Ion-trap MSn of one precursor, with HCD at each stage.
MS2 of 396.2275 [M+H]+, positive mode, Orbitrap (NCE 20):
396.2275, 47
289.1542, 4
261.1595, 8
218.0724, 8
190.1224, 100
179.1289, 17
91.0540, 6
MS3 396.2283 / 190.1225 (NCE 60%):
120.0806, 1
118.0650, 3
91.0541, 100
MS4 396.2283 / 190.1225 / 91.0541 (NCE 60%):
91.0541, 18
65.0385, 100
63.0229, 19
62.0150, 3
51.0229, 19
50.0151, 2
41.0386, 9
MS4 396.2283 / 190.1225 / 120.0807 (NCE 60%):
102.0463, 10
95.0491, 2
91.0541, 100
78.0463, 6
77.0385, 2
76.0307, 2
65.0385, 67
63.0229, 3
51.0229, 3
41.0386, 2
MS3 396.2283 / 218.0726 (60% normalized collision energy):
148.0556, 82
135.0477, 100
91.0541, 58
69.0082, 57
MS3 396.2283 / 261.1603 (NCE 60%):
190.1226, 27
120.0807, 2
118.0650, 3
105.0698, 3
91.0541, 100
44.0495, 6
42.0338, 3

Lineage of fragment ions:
C23H30N3O3+, minus C11H14N2O2 gives C12H16NO+, minus C5H9NO gives C7H7+
C23H30N3O3+, minus C11H14N2O2 gives C12H16NO+, minus C4H6O gives C8H10N+
C23H30N3O3+, minus C8H9NO gives C15H21N2O2+
{"formula": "C23H29N3O3", "smiles": "C(=O)(NC(C)C(=O)NCc1ccccc1)C(c1ccccc1)N1CCC(O)CC1"}
